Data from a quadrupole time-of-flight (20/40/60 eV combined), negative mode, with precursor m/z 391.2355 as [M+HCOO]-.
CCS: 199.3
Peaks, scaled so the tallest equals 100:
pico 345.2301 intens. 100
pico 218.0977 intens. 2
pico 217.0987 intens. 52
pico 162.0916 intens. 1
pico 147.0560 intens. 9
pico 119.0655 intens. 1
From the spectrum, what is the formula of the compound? C19H30N4O2
Predicted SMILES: CC(C)C(=O)Nc1cccc(CNC(=O)N2CCCC(N(C)C)C2)c1
